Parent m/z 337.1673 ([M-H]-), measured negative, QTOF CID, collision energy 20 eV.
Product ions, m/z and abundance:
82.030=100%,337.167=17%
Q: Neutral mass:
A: 338.1743
Q: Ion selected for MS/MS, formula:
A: C19H21N4O2-
Q: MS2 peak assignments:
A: 82.030 C4H4NO-
Q: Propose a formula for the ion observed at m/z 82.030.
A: C4H4NO-
Q: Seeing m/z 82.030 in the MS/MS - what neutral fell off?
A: C15H17N3O
Q: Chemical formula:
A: C19H22N4O2
Q: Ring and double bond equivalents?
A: 11
Q: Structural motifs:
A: amide; benzene ring; pyrazole
Q: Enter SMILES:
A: Cc1cc(C(=O)Nc2c(C)c(C(C)(C)C)nn2-c2ccccc2)no1
